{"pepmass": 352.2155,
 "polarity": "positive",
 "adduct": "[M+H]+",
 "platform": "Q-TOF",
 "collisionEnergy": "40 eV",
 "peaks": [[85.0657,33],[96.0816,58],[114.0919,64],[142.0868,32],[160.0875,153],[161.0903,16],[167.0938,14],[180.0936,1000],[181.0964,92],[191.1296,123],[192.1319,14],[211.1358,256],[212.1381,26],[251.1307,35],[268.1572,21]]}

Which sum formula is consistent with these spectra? C17H26FN5O2
Output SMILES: CN(CC1CC(F)CN1c1ccncn1)C(=O)CNC(=O)C(C)(C)C
